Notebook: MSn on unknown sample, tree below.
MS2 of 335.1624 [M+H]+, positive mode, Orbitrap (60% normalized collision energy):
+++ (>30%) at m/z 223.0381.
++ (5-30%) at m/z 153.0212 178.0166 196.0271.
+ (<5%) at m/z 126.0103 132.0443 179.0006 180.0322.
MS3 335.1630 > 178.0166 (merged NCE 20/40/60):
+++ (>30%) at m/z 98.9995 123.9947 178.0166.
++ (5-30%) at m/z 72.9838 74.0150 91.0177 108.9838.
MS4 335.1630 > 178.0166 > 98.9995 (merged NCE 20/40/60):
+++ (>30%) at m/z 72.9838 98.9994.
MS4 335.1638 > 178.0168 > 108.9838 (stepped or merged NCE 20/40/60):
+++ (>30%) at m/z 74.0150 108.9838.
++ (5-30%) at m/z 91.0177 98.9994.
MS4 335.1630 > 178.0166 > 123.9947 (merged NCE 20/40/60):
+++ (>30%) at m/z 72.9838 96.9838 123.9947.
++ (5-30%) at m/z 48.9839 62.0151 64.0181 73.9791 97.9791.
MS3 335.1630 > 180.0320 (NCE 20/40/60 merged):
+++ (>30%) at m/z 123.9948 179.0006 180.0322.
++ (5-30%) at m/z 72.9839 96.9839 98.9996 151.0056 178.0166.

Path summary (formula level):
C17H24ClN4O+ -(C9H19NO)-> C8H5ClN3+ -(C2H3N3)-> C6H2Cl+
C17H24ClN4O+ -(C9H19NO)-> C8H5ClN3+ -(C2H2N2)-> C6H3ClN+
C17H24ClN4O+ -(C9H17NO)-> C8H7ClN3+
formula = C17H23ClN4O
smiles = C(C)(C)(CC(C)(C)C)NC(=O)c1cc(-n2cnnc2)ccc1Cl
name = 2-chloro-N-(1,1,3,3-tetramethylbutyl)-5-(4H-1,2,4-triazol-4-yl)benzamide
